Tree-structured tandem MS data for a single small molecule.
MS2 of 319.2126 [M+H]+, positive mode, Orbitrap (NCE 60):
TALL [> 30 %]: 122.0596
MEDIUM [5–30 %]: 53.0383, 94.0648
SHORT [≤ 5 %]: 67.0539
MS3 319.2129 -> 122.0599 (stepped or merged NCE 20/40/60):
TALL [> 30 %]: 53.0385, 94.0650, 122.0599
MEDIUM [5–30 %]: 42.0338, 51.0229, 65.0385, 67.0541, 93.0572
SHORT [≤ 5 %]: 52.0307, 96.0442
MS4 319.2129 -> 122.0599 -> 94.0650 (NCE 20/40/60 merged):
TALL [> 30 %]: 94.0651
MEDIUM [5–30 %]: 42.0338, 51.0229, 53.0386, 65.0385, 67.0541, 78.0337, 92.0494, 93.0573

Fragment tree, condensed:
C17H27N4O2+ -(C10H19N3O)-> C7H8NO+ -(CO)-> C6H8N+
Q: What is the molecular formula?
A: C17H26N4O2
Q: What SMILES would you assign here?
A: COc1ccc(CN2CCN(C(=O)NC3CCCC3)CC2)cn1
Q: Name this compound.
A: N-CYCLOPENTYL-4-[(6-METHOXYPYRIDIN-3-YL)METHYL]PIPERAZINE-1-CARBOXAMIDE
